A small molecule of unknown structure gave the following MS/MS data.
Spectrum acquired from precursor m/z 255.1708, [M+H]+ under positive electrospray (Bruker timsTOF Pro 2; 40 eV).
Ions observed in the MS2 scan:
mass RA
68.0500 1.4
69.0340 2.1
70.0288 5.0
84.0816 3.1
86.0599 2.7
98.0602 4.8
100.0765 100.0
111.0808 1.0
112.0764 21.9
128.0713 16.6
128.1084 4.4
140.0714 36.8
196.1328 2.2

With [M+H]+ as the ion type, we get M = 255.1708 - 1.0073 = 254.1635.
There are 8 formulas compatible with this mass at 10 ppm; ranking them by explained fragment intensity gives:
C13H22N2O3 +1.9 ppm, 100%
C7H23N6O2P +6.0 ppm, 56%
C8H23ClN6O +5.3 ppm, 19%
Selected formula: C13H22N2O3 (error +1.9 ppm, RDBE 4).
So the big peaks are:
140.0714 C7H10NO2+, loss of C6H13NO
128.1084 C7H14NO+, loss of C6H9NO2
128.0713 C6H10NO2+, loss of C7H13NO
112.0764 C6H10NO+, loss of C7H13NO2
100.0765 C5H10NO+, loss of C8H13NO2; methylene-morpholinium
98.0602 C5H8NO+, loss of C8H15NO2
70.0288 C3H4NO+, loss of C10H19NO2
Hit: 5-(3-cyclopropylmorpholin-4-yl)-N-methyl-5-oxopentanamide, C13H22N2O3, CNC(=O)CCCC(=O)N1CCOCC1C1CC1
